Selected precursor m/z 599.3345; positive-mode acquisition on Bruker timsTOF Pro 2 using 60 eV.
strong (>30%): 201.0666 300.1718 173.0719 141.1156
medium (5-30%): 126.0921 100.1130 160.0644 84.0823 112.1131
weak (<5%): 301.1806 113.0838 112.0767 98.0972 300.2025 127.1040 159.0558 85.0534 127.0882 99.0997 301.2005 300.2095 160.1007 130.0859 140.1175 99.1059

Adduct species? [2M+H]+. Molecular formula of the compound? C17H21N3O2. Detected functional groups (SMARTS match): amide, benzene ring, piperidine, pyrazole. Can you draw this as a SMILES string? CC1CCN(C(=O)COc2ccc(-n3cccn3)cc2)CC1.
